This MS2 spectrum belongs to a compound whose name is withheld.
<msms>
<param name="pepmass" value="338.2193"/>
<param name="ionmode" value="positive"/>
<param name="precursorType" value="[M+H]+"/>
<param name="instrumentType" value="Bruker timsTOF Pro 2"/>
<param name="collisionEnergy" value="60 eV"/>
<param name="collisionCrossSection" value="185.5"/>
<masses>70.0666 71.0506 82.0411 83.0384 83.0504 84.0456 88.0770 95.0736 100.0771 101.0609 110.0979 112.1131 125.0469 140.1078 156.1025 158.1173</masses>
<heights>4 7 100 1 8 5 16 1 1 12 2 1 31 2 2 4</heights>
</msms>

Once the [M+H]+ adduct is accounted for, M = 338.2193 - 1.0073 = 337.2120 Da.
16 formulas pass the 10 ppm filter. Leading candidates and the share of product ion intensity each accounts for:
C13H28FN5O4 -1.5 ppm, 100%
C16H27N5O3 +1.9 ppm, 100%
C14H32N3O4P -3.0 ppm, 100%
C10H28N9O2P +4.9 ppm, 100%
C16H32FNO3S +9.9 ppm, 84%
Rather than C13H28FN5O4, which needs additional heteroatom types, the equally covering C16H27N5O3 is selected (+1.9 ppm, RDBE 6).
The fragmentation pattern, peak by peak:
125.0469 C4H5N4O+, loss of C12H23NO2
101.0609 C5H9O2+, loss of C11H19N5O
88.0770 C4H10NO+, loss of C12H18N4O2
83.0504 C5H7O+, loss of C11H21N5O2
82.0411 C3H4N3+, loss of C13H24N2O3
For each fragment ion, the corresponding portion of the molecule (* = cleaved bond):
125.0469 *C(=O)NCc1ncnn1*
101.0609 *CC1(O*)CCOC1
83.0504 *CC1(*)CCOC1
82.0411 *Cc1ncnn1*
Note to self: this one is CC1CN(C(=O)NCc2ncnn2C(C)(C)C)CC2(CCOC2)O1, C16H27N5O3.
